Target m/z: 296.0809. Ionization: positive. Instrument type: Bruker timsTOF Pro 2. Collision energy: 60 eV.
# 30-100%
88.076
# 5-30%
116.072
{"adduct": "[M+H]+", "formula": "C13H14ClN3O3", "smiles": "CC(C(=O)O)N(C)Cc1nc(-c2cccc(Cl)c2)no1"}
